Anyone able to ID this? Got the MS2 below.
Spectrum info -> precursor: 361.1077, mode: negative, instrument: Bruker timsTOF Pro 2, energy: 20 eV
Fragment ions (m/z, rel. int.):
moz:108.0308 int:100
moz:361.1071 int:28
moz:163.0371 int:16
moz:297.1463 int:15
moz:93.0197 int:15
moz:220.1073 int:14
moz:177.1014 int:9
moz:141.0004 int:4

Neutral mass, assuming [M-H]-: 361.1077 + 1.0073 = 362.1150 Da.
Of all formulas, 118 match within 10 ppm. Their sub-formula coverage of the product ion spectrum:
C14H22N2O7S +0.6 ppm, 100%
C11H22F3N4O2PS -0.9 ppm, 100%
C12H24F2N2O4S2 +1.2 ppm, 95%
C11H23FN2O8S -2.6 ppm, 92%
C15H18N6O3S -3.1 ppm, 100%
Both C15H18N6O3S and C14H22N2O7S annotate the same product ions, yet the formula is C15H18N6O3S (-3.1 ppm, RDBE 10).
Diagnostic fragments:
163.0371 C5H3N6O-, loss of C10H14O2S
141.0004 C6H5O2S-, loss of C9H12N6O
108.0308 C3H2N5-, loss of C12H15NO3S
Bond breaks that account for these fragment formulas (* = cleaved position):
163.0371 *NC(*)c1nc(-c2nnc[nH]2)no1
141.0004 *S(=O)(=O)c1ccccc1
Pretty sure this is c1ccc(S(=O)(=O)NC(c2nc(-c3nnc[nH]3)no2)C(C)(C)C)cc1 - formula checks out as C15H18N6O3S.
